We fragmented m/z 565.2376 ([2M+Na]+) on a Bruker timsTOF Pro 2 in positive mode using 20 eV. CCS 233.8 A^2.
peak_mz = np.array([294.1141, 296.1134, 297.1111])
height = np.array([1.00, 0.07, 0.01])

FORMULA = C13H21NO3S
FRAGMENTS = 294.1141 C13H21NNaO3S+
